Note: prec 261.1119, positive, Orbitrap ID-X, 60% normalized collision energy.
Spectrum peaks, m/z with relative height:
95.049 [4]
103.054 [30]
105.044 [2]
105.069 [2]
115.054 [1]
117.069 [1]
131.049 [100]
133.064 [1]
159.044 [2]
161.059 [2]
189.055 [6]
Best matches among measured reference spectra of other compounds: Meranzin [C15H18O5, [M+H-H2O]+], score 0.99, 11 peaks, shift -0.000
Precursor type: [M+H]+
State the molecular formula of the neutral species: C15H16O4
Determine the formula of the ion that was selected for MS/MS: C15H17O4+
Chemotaxonomic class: Phenylpropanoids and polyketides > Coumarins and derivatives
Substructures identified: methoxy; benzene ring; epoxide
Predicted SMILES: C(c1c(OC)ccc2ccc(=O)oc12)C1OC1(C)C
Q: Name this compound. Meranzin
Which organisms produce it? Murraya gleniei, Murraya paniculata and others
